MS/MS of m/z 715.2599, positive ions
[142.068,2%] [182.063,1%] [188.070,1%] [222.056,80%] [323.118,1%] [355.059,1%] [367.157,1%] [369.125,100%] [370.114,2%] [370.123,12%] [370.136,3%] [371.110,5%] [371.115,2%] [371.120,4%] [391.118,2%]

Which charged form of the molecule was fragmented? [2M+Na]+
Neutral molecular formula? C18H22N2O3S
Assigned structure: CC(C)(C)c1nc(CC(=O)NC(Cc2ccccc2)C(=O)O)cs1
Substance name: 2-[2-(2-tert-butyl-1,3-thiazol-4-yl)acetamido]-3-phenylpropanoic acid
Instrument: Bruker timsTOF Pro 2
Collision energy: 60 eV
CCS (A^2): 256.3
